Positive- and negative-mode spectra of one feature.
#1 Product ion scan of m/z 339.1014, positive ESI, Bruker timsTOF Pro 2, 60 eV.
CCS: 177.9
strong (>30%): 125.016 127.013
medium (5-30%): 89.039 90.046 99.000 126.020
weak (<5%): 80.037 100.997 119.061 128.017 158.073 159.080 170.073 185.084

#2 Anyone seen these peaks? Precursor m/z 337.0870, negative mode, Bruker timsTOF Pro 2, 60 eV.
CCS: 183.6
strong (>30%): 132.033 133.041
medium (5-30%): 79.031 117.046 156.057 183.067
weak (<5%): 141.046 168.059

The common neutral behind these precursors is 338.0941 from 339.1014 as [M+H]+, 338.0943 from 337.0870 as [M-H]-.
{"formula": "C18H15ClN4O", "fragments": "from the [M-H]- precursor, 183.067 C10H7N4-; 133.041 C7H5N2O-; 117.046 C7H5N2-; 79.031 C4H3N2-", "smiles": "O=C(Nc1ccccc1NCc1ccc(Cl)cc1)c1ccnnc1", "name": "N-(2-{[(4-chlorophenyl)methyl]amino}phenyl)pyridazine-4-carboxamide"}
